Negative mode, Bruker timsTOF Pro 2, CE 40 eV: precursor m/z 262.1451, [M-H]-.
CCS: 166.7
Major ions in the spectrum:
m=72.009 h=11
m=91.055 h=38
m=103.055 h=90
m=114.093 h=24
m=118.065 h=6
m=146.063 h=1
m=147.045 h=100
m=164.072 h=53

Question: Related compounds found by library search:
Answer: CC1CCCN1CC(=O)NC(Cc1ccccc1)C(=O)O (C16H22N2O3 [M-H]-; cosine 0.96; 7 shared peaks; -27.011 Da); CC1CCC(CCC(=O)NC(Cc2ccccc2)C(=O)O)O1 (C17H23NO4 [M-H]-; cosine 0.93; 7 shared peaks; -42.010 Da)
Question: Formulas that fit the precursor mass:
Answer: C15H21NO3 (+0.9 ppm), C13H23F2NS (+1.7 ppm), C13H18FN5 (-8.5 ppm); 8 CHNOPSFCl formulas within 10 ppm
Question: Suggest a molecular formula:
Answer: C15H21NO3
Question: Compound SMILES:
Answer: CC(C)CCC(=O)NC(Cc1ccccc1)C(=O)O
Question: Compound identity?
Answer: 2-(4-methylpentanamido)-3-phenylpropanoic acid
